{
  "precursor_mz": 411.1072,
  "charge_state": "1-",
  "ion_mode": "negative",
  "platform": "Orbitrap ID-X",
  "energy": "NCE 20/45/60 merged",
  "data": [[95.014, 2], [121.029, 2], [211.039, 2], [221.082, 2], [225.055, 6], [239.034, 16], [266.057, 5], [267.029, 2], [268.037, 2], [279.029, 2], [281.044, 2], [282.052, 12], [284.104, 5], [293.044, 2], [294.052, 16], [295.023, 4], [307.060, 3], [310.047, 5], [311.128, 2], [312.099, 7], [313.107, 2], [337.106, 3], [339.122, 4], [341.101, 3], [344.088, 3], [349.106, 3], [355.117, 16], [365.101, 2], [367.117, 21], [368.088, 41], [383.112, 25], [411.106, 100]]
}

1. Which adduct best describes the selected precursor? [M-H]-
2. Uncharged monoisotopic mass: 412.1158
3. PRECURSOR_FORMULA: C22H19O8-
4. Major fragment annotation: 383.112 C21H19O7-, 368.088 C20H16O7-, 367.117 C21H19O6-, 355.117 C20H19O6-, 294.052 C17H10O5-
5. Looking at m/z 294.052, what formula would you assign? C17H10O5-
6. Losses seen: CO (carbon monoxide) to 383.112
7. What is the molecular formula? C22H20O8
8. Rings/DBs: 13
9. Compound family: Organoheterocyclic compounds > Benzopyrans > 1-benzopyrans
10. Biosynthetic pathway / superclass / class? Polyketides; Xanthones
11. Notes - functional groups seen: phenol; alcohol; benzene ring
12. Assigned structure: C(Cc1ccc(O)c2c(=O)c3c(O)c4c(cc3oc12)OC1OC=CC41O)C(C)(C)O
13. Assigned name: Austocystin D
